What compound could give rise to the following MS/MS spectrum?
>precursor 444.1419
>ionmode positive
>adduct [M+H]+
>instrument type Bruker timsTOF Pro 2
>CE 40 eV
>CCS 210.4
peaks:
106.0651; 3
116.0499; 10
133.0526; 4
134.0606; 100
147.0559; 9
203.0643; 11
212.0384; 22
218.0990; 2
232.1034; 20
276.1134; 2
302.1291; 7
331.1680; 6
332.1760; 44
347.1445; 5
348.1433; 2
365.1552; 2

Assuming [M+H]+, what neutral mass results? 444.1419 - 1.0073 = 443.1346 Da.
233 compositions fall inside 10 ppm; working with C22H25N3O3S2 (+2.0 ppm; RDBE 12).
Interpretation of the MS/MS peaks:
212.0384 C9H10NO3S+, loss of C13H16N2S
203.0643 C11H11N2S+, loss of C11H15NO3S
147.0559 C8H7N2O+, loss of C14H19NO2S2
134.0606 C8H8NO+, loss of C14H18N2O2S2
133.0526 C8H7NO+, loss of C14H19N2O2S2
116.0499 C8H6N+, loss of C14H20N2O3S2
The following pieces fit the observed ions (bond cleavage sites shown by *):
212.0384 *C(=O)c1ccccc1N(C)S(C)(=O)=O
203.0643 *Nc1nc(-c2ccc(C(*)C)cc2)cs1
147.0559 *NC(=O)c1ccccc1N(*)C
134.0606 *C(=O)c1ccccc1N(*)C
The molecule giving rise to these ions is CCC(C)c1ccc(-c2csc(NC(=O)c3ccccc3N(C)S(C)(=O)=O)n2)cc1 (C22H25N3O3S2).
